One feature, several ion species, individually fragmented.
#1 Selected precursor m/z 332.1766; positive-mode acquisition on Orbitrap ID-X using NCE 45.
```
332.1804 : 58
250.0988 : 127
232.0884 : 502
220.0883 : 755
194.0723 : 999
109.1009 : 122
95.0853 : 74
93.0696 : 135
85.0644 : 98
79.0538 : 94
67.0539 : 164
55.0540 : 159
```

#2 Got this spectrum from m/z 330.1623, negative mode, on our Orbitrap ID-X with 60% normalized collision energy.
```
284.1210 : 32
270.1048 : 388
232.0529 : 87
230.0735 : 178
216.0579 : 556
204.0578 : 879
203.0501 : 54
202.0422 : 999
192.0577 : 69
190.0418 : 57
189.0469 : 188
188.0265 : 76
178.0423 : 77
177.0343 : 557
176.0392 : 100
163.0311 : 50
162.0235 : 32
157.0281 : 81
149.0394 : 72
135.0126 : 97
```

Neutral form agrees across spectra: 331.1693 from 332.1766 as [M+H]+; 331.1696 from 330.1623 as [M-H]-.
{"formula": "C18H22FN3O2", "fragments": "from the [M+H]+ precursor, 232.0884 C12H11FN3O+, 220.0883 C11H11FN3O+, 194.0723 C9H9FN3O+, 67.0539 C5H7+, 55.0540 C4H7+", "smiles": "C1(Nc2ncnc3c(F)c(OC)ccc23)CCOC2(CCCC2)C1"}
